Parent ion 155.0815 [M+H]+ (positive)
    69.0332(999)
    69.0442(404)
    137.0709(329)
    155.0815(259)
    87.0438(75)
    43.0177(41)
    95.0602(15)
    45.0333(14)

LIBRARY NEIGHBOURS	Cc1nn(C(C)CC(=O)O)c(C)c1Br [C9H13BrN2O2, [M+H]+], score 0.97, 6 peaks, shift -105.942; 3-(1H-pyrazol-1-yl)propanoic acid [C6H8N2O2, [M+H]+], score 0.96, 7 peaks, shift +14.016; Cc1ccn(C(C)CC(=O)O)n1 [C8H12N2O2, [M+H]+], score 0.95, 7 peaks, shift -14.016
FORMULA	C7H10N2O2
PRECURSOR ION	C7H11N2O2+
NEUTRAL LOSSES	H2O (water) to 137.0709
NAME	3-(1H-Pyrazol-1-yl)butanoic acid
SMILES	CC(CC(=O)O)n1cccn1
INSTRUMENT	Orbitrap ID-X
COLLISION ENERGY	20% (normalized)
